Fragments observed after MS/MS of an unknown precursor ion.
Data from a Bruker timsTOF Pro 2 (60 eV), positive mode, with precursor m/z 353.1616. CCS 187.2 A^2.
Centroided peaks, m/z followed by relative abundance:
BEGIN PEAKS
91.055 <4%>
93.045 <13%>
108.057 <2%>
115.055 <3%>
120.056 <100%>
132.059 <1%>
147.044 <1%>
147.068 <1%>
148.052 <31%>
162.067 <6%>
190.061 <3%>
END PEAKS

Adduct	[M+H]+
Formula	C19H20N4O3
Smiles	COc1cccc2c1CN(C(=O)c1nc(-c3cnn(C)c3)oc1C)CC2
